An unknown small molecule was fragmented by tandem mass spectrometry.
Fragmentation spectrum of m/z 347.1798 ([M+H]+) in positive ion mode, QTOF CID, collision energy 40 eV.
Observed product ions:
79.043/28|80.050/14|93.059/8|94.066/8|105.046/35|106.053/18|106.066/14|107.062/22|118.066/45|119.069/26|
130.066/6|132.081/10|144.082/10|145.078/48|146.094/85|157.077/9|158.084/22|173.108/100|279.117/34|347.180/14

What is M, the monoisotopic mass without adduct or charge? 346.1715. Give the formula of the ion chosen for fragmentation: C19H27N2O2S+. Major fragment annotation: 279.117 C14H19N2O2S+, 173.108 C11H13N2+, 118.066 C8H8N+, 105.046 C6H5N2+, 79.043 C5H5N+. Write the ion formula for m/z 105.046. C6H5N2+. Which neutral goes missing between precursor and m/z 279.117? C5H8. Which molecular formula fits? C19H26N2O2S. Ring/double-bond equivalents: 8. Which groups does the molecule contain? sulfonamide, pyridine. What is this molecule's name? 1-(pyridin-4-yl)-2-({spiro[3.3]heptan-2-yl}methanesulfonyl)-2-azaspiro[3.3]heptane. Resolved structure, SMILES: O=S(=O)(CC1CC2(CCC2)C1)N1CC2(CCC2)C1c1ccncc1.
